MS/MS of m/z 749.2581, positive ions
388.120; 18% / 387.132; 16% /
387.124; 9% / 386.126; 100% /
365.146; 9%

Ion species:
[2M+Na]+
Neutral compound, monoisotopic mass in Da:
363.1350
Neutral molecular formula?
C18H22ClN3O3
MS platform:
Bruker timsTOF Pro 2
CE:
40 eV
CCS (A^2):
261.7
